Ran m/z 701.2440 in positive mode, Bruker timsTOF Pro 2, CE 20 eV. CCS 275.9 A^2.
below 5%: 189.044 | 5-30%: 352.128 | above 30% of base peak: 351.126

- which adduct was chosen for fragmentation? [2M+H]+
- what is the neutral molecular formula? C19H15FN4O2
